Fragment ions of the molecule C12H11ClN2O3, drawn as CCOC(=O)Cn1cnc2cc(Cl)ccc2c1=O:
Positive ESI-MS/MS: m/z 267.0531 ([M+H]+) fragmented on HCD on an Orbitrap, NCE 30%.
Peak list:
strong (>30%): 239.022 [C10H8ClN2O3+]
medium (5-30%): 181.016 [C8H6ClN2O+] 182.000 267.053 [C12H12ClN2O3+]
